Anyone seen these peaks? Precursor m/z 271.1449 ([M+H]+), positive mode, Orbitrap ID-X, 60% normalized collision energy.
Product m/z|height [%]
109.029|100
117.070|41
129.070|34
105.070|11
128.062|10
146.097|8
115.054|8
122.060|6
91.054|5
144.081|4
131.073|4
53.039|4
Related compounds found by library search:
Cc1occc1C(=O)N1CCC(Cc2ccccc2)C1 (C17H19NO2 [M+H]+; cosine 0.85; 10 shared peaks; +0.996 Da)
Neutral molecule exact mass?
270.1368
Formulas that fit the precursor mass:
C8H20ClFN6O (+1.9 ppm), C16H18N2O2 (+2.9 ppm), C14H23O3P (-3.2 ppm); 9 CHNOPSFCl formulas within 5 ppm
Neutral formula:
C16H18N2O2
Determine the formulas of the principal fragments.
146.097 C10H12N+, 129.070 C10H9+, 128.062 C10H8+, 122.060 C7H8NO+, 117.070 C9H9+, 115.054 C9H7+, 109.029 C6H5O2+, 105.070 C8H9+
To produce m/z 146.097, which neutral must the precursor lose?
C6H7NO2
